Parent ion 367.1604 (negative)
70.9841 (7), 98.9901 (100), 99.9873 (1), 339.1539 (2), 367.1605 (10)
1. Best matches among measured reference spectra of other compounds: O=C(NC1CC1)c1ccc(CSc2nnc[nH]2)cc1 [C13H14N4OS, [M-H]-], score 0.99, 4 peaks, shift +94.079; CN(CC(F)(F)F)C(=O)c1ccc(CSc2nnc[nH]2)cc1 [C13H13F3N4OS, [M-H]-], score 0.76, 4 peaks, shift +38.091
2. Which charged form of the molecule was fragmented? [M-H]-
3. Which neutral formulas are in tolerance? C15H28O10 (-1.5 ppm), C20H24N4OS (+1.6 ppm), C10H25FN10S2 (-3.4 ppm), C14H29ClN4O3S (+7.6 ppm), C12H25FN6O4S (+9.4 ppm); 70 CHNOPSFCl formulas within 10 ppm
4. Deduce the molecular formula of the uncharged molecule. C20H24N4OS
5. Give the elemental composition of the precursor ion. C20H23N4OS-
6. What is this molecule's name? 4-{4-[(4H-1,2,4-triazol-3-ylsulfanyl)methyl]benzoyl}-4-azatricyclo[4.3.1.1,3,8]undecane
7. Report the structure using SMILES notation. O=C(c1ccc(CSc2nnc[nH]2)cc1)N1CC2CC3CC(C2)CC1C3
8. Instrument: Bruker timsTOF Pro 2
9. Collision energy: 40 eV
10. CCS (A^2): 186.3
